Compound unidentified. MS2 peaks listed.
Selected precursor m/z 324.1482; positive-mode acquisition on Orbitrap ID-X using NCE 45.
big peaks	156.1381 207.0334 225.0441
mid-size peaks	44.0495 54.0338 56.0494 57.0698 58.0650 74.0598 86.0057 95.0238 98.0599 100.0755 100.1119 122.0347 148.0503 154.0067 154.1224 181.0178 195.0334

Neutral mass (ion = [M+H]+): 324.1482 - 1.0073 = 323.1409 Da.
A 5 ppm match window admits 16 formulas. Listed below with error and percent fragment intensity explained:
C11H19F2N5O4 +1.3 ppm, 80%
C14H21N5O2S -2.1 ppm, 100%
C14H27ClNO3P -2.4 ppm, 91%
C15H27Cl2NO2 -3.0 ppm, 91%
The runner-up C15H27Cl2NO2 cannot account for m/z 154.0067, which C14H21N5O2S explains as C5H4N3OS+.
Consensus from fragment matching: C14H21N5O2S (-2.1 ppm error, RDBE 7).
Main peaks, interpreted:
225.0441 C8H9N4O2S+, loss of C6H13N
207.0334 C8H7N4OS+, loss of C6H15NO
156.1381 C9H18NO+, loss of C5H4N4OS
154.1224 C9H16NO+, loss of C5H6N4OS
100.1119 C6H14N+, loss of C8H8N4O2S
100.0755 C5H10NO+, loss of C9H12N4OS; methylene-morpholinium
57.0698 C4H9+, loss of C10H13N5O2S; butyl cation
56.0494 C3H6N+, loss of C11H16N4O2S
44.0495 C2H6N+, loss of C12H16N4O2S
Fragments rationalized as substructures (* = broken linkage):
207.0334 *CC(*)CNc1nnc(-c2ccon2)s1
156.1381 *CC1CN(CC(C)C)CCO1
154.1224 *CC1CN(CC(C)C)CCO1
57.0698 *CC(C)C
Result: N-{[4-(2-methylpropyl)morpholin-2-yl]methyl}-5-(1,2-oxazol-3-yl)-1,3,4-thiadiazol-2-amine | C14H21N5O2S | CC(C)CN1CCOC(CNc2nnc(-c3ccon3)s2)C1
